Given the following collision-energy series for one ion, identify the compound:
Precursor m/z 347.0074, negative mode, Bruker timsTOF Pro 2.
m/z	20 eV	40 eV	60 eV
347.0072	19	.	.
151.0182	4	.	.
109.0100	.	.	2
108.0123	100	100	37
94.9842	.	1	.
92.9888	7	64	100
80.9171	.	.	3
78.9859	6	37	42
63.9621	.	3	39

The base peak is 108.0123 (C2H6NO2S-) when the collision energy is low and 92.9888 (CH3NO2S-) when it is high.
ADDUCT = [M-H]-
FORMULA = C12H17BrN2O3S
SMILES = CNS(=O)(=O)CC(=O)NC(C)Cc1ccc(Br)cc1
